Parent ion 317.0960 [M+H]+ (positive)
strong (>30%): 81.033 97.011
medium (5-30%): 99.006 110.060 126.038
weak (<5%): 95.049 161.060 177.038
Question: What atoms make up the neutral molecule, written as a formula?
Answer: C16H16N2O3S
Question: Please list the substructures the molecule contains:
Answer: urea, furan, thiophene
Question: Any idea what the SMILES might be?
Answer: O=C(NCc1ccco1)N(Cc1ccco1)Cc1cccs1
Question: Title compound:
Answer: 1,3-bis[(furan-2-yl)methyl]-1-[(thiophen-2-yl)methyl]urea
Question: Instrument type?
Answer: Bruker timsTOF Pro 2
Question: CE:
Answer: 20/40/60 eV combined
Question: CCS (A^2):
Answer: 167.2
